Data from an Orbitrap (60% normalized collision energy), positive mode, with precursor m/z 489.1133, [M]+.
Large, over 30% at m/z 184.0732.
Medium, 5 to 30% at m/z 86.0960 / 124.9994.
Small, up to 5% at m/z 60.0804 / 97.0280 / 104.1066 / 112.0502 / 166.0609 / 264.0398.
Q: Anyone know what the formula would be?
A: C14H27N4O11P2+
Q: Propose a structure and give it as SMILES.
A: C[N+](C)(C)CCOP(=O)(O)OP(=O)(O)OCC1OC(n2ccc(N)nc2=O)C(O)C1O
Q: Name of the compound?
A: CDP-choline
Q: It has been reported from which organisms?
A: Homo sapiens, Caenorhabditis elegans
